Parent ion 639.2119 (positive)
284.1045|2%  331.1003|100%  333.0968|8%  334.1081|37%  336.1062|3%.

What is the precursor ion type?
[2M+Na]+
Formula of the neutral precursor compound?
C14H17FN4OS
Instrument:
Bruker timsTOF Pro 2
Energy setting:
stepped 20/40/60 eV
CCS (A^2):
237.0
